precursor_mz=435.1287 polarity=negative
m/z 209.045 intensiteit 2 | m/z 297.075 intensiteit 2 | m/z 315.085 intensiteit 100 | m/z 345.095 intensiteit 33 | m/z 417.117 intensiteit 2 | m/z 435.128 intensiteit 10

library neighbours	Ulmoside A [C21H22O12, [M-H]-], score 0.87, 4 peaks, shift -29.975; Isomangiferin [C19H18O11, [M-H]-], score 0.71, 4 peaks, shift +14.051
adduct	[M-H]-
neutral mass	436.1369
formula	C21H24O10
fragments	345.095 C18H17O7-; 315.085 C17H15O6-
groups	ketone; phenol; alcohol; benzene ring
smiles	O=C(c1ccc(O)c(C2OC(CO)C(O)C(O)C2O)c1O)C(O)Cc1ccc(O)cc1
name	Coatlin A
main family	Fabaceae
instrument	Orbitrap ID-X
collision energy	NCE 20%
